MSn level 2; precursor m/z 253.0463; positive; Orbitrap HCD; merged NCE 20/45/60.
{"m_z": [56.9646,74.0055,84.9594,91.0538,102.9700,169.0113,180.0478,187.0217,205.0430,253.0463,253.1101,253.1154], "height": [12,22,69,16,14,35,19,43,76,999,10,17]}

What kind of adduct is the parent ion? [M+H]+. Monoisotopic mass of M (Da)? 252.0391. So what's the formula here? C11H12N2OS2. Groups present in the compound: thioether; thiophene; pyrimidine. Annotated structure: c12c3c(sc1nc(SC)[nH]c2=O)CCCC3.
